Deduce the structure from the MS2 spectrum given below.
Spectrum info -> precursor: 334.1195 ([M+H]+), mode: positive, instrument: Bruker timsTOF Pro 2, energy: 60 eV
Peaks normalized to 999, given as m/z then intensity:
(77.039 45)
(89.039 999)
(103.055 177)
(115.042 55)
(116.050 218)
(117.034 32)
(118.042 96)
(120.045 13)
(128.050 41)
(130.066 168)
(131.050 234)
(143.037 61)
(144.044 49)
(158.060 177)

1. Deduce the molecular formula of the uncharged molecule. C19H15N3O3
2. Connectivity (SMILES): COc1ccccc1-c1noc(-c2cc3ccccc3c(=O)n2C)n1
